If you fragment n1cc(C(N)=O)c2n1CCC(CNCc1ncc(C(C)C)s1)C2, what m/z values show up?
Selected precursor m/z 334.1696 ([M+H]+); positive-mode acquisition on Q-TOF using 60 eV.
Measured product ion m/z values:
STRONG: 77.0395, 79.0552 [C6H7+], 85.0114, 112.0222 [C5H6NS+], 113.0300 [C5H7NS+], 113.0425, 128.0534 [C6H10NS+], 161.0717 [C9H9N2O+].
